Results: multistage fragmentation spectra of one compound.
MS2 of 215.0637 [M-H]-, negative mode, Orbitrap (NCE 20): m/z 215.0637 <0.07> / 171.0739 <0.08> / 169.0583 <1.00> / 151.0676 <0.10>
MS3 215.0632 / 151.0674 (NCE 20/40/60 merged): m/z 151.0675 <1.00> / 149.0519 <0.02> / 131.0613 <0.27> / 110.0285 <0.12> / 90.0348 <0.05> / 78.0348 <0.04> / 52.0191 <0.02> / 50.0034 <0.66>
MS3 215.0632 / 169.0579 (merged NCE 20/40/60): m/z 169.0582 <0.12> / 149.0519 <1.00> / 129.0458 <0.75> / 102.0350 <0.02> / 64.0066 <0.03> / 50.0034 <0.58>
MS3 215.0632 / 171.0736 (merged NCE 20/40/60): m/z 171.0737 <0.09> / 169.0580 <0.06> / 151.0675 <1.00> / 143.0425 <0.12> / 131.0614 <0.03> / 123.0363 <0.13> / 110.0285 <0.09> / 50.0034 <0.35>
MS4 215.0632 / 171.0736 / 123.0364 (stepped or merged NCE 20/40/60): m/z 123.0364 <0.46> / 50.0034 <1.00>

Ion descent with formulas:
C9H9F2N2O2-, minus CHFO2 gives C8H8FN2-
C9H9F2N2O2-, minus CH2O2 gives C8H7F2N2-
C9H9F2N2O2-, minus CO2 gives C8H9F2N2-, minus C2H5F gives C6H4FN2-
1. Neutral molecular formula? C9H10F2N2O2
2. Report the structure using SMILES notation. O=C(O)c1c(C(F)F)nc2n1CCCC2
